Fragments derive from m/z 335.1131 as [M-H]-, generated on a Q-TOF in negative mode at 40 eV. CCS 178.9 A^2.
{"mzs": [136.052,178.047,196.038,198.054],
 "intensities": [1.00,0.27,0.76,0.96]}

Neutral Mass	336.1198
Formula	C16H15F3N4O
Smiles	Cc1n[nH]c(C)c1NC(=O)c1cc2cc(C(F)(F)F)ccc2n1C
